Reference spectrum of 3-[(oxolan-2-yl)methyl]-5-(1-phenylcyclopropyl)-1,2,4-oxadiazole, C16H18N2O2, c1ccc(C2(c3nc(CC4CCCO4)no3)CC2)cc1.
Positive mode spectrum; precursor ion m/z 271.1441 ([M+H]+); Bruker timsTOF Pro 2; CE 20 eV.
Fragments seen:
117.070:999[C9H9+] 271.145:590[C16H19N2O2+] 145.065:80 110.060:79 162.092:74[C10H12NO+] 91.054:57[C7H7+] 115.054:42[C9H7+] 253.135:36[C16H17N2O+] 119.084:29[C9H11+] 128.071:26
